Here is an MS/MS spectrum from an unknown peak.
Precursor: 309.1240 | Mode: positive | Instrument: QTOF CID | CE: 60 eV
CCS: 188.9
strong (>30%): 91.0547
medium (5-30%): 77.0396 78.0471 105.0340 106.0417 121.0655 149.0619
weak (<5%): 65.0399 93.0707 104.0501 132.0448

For [M+H]+ the neutral molecule weighs 309.1240 - 1.0073 = 308.1167.
Formula: C18H16N2O3, +2.0 ppm, RDBE 12 (one of 45 candidates at 10 ppm).
Working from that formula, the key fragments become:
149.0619 C9H9O2+, loss of C9H8N2O
121.0655 C8H9O+, loss of C10H8N2O2
106.0417 C7H6O+, loss of C11H11N2O2
91.0547 C7H7+, loss of C11H10N2O3
77.0396 C6H5+, loss of C12H12N2O3; phenyl
Fragmentation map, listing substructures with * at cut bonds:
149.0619 *C(=O)c1ccc(C)c(OC)c1
121.0655 *c1ccc(C)c(OC)c1
91.0547 *c1ccc(C)c(*)c1
77.0396 *c1ccc(*)cc1
We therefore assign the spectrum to COc1cc(C(=O)Nc2ccc(-c3cnco3)cc2)ccc1C, a compound of formula C18H16N2O3.
